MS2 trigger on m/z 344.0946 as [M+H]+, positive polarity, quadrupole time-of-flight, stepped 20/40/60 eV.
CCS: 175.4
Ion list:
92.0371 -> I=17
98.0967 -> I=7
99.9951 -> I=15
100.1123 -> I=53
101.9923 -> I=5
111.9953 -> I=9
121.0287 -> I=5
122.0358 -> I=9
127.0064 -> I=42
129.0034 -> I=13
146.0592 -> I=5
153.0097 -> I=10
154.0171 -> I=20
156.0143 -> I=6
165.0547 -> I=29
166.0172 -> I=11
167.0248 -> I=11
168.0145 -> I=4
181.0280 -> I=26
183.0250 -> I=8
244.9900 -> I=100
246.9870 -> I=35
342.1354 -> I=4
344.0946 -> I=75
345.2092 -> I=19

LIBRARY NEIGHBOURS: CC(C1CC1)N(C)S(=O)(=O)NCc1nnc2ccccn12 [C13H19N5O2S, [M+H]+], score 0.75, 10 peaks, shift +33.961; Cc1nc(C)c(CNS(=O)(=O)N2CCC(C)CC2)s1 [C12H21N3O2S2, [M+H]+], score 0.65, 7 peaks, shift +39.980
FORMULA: C13H18ClN5O2S
RDBE: 7
GROUPS: sulfonamide; pyridine; aryl chloride
SMILES: O=S(=O)(NCc1nnc2ccc(Cl)cn12)N1CCCCCC1
